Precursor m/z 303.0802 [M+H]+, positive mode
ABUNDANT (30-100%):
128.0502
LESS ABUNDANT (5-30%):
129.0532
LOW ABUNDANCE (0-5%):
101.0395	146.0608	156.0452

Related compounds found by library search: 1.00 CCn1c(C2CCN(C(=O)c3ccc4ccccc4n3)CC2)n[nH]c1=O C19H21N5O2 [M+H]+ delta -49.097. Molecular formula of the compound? C15H14N2O3S. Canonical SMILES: O=C(NC1(C(=O)O)CCSC1)c1nccc2ccccc12. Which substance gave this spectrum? 3-(isoquinoline-1-amido)thiolane-3-carboxylic acid. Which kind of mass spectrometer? Bruker timsTOF Pro 2. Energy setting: 40 eV. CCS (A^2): 167.0.
